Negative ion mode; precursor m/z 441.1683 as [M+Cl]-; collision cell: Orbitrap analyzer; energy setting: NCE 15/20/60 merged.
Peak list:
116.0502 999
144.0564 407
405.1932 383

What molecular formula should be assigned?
C23H26N4O3
Main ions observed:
405.1932 C23H25N4O3-, 144.0564 C8H6N3-, 116.0502 C8H6N-
SMILES:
CCOC(=O)C1=C(C)NC2=C(C(=O)CC(C)(C)C2)C1c1cn(-c2ccccc2)nn1
